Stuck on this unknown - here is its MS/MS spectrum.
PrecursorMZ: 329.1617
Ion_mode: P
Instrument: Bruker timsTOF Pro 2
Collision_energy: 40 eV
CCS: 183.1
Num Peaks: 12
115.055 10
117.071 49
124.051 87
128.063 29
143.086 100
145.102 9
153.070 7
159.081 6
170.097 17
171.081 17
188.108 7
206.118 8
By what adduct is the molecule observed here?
[M+H]+
Q: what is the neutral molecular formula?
C17H20N4O3
Connectivity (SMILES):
Cn1cc(NC(=O)N2CCC(c3ccccc3C(=O)O)CC2)cn1
